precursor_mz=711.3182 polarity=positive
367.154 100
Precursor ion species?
[2M+Na]+
What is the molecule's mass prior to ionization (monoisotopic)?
344.1649
Which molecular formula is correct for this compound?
C18H21FN4O2
Formula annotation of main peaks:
367.154 C18H21FN4NaO2+
Which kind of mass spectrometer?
Bruker timsTOF Pro 2
CE:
20/40/60 eV combined
Collision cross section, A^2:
258.1
